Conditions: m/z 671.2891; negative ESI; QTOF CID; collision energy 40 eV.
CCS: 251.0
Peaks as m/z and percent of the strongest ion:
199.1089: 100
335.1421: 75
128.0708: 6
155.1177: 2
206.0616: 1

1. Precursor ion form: [2M-H]-
2. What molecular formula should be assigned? C17H21FN2O4
3. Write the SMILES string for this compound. CN(CC(=O)N1CCCC(C(=O)O)C1)C(=O)Cc1ccccc1F
